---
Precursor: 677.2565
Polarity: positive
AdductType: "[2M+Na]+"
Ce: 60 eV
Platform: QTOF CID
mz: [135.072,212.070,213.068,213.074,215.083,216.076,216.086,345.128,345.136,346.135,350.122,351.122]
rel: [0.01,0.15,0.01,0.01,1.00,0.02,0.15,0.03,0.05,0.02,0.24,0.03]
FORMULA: C16H17N5O3
GROUPS: amide, methoxy, benzene ring, pyrazole
SMILES: COc1ccccc1-n1ncc(C(=O)N(C)Cc2ncon2)c1C
